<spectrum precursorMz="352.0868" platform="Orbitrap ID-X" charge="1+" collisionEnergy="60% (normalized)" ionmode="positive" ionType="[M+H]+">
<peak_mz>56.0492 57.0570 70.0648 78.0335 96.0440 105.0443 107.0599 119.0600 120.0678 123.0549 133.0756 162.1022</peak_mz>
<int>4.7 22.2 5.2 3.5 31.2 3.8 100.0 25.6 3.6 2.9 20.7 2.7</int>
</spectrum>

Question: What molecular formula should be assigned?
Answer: C16H18ClN3O2S
Question: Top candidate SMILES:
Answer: Cc1c(Cl)cccc1S(=O)(=O)N(C)C1CN(c2ccccn2)C1
